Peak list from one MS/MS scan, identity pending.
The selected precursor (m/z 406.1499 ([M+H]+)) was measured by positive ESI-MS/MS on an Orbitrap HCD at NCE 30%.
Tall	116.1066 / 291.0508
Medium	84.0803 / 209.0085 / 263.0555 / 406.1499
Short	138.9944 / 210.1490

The [M+H]+ assignment implies a neutral mass of 406.1499 - 1.0073 = 405.1426 Da.
Mass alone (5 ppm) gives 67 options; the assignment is C18H23ClF3N3O2, error -1.1 ppm, RDBE 7.
MS2 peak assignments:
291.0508 C12H11ClF3N2O+, loss of C6H13NO
263.0555 C11H11ClF3N2+, loss of C7H13NO2
210.1490 C12H20NO2+, loss of C6H4ClF3N2
209.0085 C7H5ClF3N2+, loss of C11H19NO2
116.1066 C6H14NO+, loss of C12H10ClF3N2O
84.0803 C5H10N+, loss of C13H14ClF3N2O2; tetrahydropyridinium (piperidine type)
What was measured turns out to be COC1CCCN(C(=O)C2CCN(c3ncc(C(F)(F)F)cc3Cl)CC2)C1, i.e. C18H23ClF3N3O2.
